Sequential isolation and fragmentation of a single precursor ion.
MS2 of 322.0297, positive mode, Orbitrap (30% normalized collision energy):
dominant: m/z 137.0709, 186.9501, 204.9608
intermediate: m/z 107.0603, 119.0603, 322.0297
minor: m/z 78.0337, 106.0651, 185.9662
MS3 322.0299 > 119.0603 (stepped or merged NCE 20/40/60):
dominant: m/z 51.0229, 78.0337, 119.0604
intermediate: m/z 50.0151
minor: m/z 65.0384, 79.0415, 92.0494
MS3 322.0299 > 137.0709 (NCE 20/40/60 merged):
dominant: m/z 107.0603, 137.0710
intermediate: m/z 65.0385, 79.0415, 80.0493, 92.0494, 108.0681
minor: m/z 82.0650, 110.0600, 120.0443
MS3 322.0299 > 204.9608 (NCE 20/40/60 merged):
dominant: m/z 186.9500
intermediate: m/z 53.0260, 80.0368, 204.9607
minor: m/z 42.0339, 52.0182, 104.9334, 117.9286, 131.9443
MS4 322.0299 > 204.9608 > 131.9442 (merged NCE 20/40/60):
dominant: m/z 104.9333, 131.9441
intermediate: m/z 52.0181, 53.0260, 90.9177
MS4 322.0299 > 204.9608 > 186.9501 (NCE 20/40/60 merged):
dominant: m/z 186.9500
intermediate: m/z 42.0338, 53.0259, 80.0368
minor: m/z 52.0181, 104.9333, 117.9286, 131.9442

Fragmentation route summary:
C12H13BrN5O+ -(C5H6BrN3O)-> C7H7N2+
Adduct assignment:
[M+H]+
Based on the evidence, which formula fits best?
C12H12BrN5O
Proposed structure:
CC(=NNC(=O)c1nn(C)cc1Br)c1ccncc1
